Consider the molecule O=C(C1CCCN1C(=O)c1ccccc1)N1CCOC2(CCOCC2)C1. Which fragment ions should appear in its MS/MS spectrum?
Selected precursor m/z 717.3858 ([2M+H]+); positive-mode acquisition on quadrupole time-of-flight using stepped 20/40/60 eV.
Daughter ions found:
| m/z | rel. int. | ion |
|---|---|---|
| 105.034 | 307 | C7H5O+ |
| 174.092 | 836 | C11H12NO+ |
| 175.090 | 24 |  |
| 202.087 | 999 | C12H12NO2+ |
| 203.101 | 26 |  |
Collision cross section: 260.6
